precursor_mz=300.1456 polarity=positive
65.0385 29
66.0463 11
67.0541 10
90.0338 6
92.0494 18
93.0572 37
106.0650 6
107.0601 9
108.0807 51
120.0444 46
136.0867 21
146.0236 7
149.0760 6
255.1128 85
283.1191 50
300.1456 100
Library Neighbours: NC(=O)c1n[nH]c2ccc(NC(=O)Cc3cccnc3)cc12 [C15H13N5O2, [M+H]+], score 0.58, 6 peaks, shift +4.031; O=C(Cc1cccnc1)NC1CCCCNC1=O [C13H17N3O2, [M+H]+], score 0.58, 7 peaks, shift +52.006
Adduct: [M+H]+
Formula: C15H17N5O2
Precursor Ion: C15H18N5O2+
Fragments: 283.1191 C15H15N4O2+, 120.0444 C7H6NO+, 93.0572 C6H7N+
Smiles: Cn1nnc2c1CC(C(=O)Nc1ccc(C(N)=O)cc1)CC2
Instrument: Orbitrap ID-X, MSn scans merged into one pseudo-MS2
Collision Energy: merged NCE 20/30/40/60
